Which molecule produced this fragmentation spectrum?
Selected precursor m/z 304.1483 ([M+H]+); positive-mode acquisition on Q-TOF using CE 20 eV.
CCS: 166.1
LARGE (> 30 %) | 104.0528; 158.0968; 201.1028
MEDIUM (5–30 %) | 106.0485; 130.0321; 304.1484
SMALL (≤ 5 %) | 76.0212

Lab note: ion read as [M+H]+, so M = 304.1483 - 1.0073 = 303.1410 Da.
Mass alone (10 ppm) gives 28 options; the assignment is C16H21N3OS, error +1.6 ppm, RDBE 8.
Explained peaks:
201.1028 C12H13N2O+, loss of C4H9NS
158.0968 C11H12N+, loss of C5H10N2OS
130.0321 C5H8NOS+, loss of C11H14N2
104.0528 C4H10NS+, loss of C12H12N2O
Fragment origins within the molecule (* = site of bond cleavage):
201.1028 *C(=O)NCCc1c[nH]c2cccc(C)c12
158.0968 *CCc1c[nH]c2cccc(C)c12
130.0321 *C(=O)N1CCSCC1
104.0528 *N1CCSCC1
Everything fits Cc1cccc2[nH]cc(CCNC(=O)N3CCSCC3)c12, a C16H21N3OS molecule.
